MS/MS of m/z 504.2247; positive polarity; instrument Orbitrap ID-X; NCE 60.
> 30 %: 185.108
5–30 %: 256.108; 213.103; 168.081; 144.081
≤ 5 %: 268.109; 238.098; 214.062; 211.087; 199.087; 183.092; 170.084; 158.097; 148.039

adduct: [M+H]+
neutral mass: 503.2169
precursor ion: C27H30N5O5+
fragments: 185.108 C12H13N2+, 168.081 C12H10N+, 144.081 C10H10N+
formula: C27H29N5O5
rdbe: 16
class: Diazanaphthalenes / Benzodiazines
np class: Alkaloids > Anthranilic acid alkaloids > Quinazoline alkaloids
groups: lactam; alcohol; secondary amine; benzene ring; pyrimidine
smiles: c1cccc2nc3n(c(=O)c12)C(CC1(O)c2ccccc2N2C(=O)C(C)(C)NC21)C(=O)NC3(O)C(C)C
name: Scequinadoline I
